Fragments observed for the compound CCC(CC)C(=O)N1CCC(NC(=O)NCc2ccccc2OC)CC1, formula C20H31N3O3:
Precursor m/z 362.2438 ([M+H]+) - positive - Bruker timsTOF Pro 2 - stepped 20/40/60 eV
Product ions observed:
{"peak_list": [[65.039,0.024],[77.039,0.024],[84.081,0.145],[91.055,0.658],[93.071,0.055],[101.108,0.078],[121.065,1.000],[127.087,0.072],[138.092,0.038],[199.181,0.247],[205.095,0.023],[225.159,0.027],[362.245,0.041]]}
